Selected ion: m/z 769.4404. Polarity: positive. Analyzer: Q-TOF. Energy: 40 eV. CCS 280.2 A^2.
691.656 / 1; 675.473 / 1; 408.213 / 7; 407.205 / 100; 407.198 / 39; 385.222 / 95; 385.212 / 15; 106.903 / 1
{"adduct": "[2M+H]+", "formula": "C21H28N4O3", "precursor_ion": "C42H57N8O6+", "rdbe": "10"}
